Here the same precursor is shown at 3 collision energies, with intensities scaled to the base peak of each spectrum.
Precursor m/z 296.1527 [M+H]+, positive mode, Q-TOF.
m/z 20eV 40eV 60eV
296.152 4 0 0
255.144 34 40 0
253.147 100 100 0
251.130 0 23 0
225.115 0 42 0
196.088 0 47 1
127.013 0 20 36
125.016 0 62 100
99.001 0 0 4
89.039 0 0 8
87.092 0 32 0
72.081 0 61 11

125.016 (C7H6Cl+) becomes the base peak at high energy, while 253.147 (C14H22ClN2+) holds that role at low energy.
FRAGMENTS	253.147 C14H22ClN2+; 251.130 C14H20ClN2+; 225.115 C12H18ClN2+; 196.088 C11H15ClN+; 125.016 C7H6Cl+; 87.092 C4H11N2+; 72.081 C4H10N+
FORMULA	C15H22ClN3O
SMILES	NC(=O)N1CCCN(CCCc2ccc(Cl)cc2)CC1
